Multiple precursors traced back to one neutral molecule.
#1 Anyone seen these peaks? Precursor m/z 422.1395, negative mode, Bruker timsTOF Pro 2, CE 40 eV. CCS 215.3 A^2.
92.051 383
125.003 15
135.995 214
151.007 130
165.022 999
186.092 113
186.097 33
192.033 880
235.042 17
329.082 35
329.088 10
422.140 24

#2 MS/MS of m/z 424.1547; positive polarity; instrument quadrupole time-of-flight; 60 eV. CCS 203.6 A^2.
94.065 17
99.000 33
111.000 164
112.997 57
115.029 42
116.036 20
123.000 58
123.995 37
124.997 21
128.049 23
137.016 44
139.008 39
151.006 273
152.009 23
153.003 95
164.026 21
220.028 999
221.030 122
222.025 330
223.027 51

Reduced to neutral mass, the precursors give 423.1468 from 422.1395 as [M-H]-, 423.1474 from 424.1547 as [M+H]+.
{"formula": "C22H22ClN5O2", "fragments": "from the [M+H]+ precursor, 220.028 C10H7ClN3O+; 115.029 C7H3N2+; 111.000 C6H4Cl+", "smiles": "Cc1nn(-c2cccc(Cl)c2)nc1C(=O)N1CCC(C(=O)Nc2ccccc2)CC1"}
